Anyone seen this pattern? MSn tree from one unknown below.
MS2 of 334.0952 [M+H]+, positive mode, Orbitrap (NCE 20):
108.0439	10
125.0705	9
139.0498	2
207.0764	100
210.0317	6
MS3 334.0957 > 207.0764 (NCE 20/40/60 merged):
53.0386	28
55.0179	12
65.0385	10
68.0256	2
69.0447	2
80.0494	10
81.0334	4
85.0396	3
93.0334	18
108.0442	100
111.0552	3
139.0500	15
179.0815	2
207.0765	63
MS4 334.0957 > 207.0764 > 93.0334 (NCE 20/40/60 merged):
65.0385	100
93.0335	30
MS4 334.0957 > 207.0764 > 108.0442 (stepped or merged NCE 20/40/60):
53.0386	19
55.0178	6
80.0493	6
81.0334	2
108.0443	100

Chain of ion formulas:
C16H17ClN3O3+ -(C6H6ClN)-> C10H11N2O3+ -(C4H6N2O2)-> C6H5O+
C16H17ClN3O3+ -(C6H6ClN)-> C10H11N2O3+ -(C4H5NO2)-> C6H6NO+
Q: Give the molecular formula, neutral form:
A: C16H16ClN3O3
Q: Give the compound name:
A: N-(2-chlorophenyl)-4-{2-[1-(2-furyl)ethylidene]hydrazino}-4-oxobutanamide
Q: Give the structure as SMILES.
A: C(CC(=O)NN=C(C)c1ccco1)C(=O)Nc1ccccc1Cl
